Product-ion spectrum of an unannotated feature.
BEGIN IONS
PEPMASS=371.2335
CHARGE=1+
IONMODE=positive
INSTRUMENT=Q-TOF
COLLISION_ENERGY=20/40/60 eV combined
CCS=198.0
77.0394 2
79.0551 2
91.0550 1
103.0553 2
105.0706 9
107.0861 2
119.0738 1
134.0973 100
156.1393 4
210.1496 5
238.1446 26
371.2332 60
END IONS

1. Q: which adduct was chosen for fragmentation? [M+H]+
2. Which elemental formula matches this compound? C22H30N2O3
3. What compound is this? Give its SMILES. Cc1cccc(N2CC(C(=O)N3CCC(C4CCOC4)CC3)CC2=O)c1C
